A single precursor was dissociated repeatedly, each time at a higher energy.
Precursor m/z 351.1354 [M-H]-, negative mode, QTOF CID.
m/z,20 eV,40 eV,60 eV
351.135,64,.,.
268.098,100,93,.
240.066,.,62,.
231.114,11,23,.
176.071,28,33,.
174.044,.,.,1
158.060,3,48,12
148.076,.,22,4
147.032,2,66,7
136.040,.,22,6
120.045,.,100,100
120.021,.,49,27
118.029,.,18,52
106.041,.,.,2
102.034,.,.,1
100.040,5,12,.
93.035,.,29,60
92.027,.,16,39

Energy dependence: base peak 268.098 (C16H14NO3-) at low CE -> 120.045 (C7H6NO-) at high CE.
- Which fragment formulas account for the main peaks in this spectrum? 268.098 C16H14NO3-, 240.066 C14H10NO3-, 231.114 C13H15N2O2-, 176.071 C10H10NO2-, 158.060 C10H8NO-, 148.076 C9H10NO-, 147.032 C8H5NO2-, 136.040 C7H6NO2-
- What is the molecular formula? C20H20N2O4
- Canonical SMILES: O=C(CN1C(=O)CCOc2ccccc21)NC1CCOc2ccccc21
